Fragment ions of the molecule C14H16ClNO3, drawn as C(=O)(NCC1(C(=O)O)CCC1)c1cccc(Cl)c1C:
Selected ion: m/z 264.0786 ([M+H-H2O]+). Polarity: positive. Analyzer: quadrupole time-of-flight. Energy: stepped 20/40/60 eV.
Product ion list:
strong (>30%): 125.015 153.011
medium (5-30%): 89.039 91.055 99.000 159.079 170.038
weak (<5%): 177.092
